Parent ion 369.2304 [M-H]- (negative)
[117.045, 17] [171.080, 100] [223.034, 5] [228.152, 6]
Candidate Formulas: C21H30N4O2 (+2.2 ppm), C17H35FO7 (+2.7 ppm), C15H32F2N4O4 (-4.0 ppm), C14H35N4O5P (+8.6 ppm); 36 CHNOPSFCl formulas within 10 ppm
Formula: C21H30N4O2
Fragments: 228.152 C14H18N3-
Smiles: Cc1nn(C(C)(C)C)c2nc(C3CC3)cc(C(=O)NC(C)C3CCCO3)c12
Name: 1-tert-butyl-6-cyclopropyl-3-methyl-N-[1-(oxolan-2-yl)ethyl]-1H-pyrazolo[3,4-b]pyridine-4-carboxamide
Instrument: Bruker timsTOF Pro 2
Collision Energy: 60 eV
Ccs: 203.1
